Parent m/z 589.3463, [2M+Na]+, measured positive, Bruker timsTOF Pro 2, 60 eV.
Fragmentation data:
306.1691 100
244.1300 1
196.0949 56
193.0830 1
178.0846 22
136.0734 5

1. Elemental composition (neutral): C15H25NO4
2. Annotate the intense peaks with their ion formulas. 196.0949 C8H15NNaO3+, 178.0846 C8H13NNaO2+, 136.0734 C6H11NNaO+
3. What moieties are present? carboxylic acid, amide
4. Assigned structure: O=C(O)CCN(C(=O)C1CCCCC1)C1CCOCC1
